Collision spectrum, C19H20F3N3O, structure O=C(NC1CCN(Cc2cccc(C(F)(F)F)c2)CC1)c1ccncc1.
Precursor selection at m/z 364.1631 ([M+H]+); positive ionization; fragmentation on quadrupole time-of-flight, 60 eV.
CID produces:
strong [>30%] at m/z 159.0424 [C8H6F3+].
medium [5-30%] at m/z 109.0458.
weak [<5%] at m/z 119.0299 139.0363.
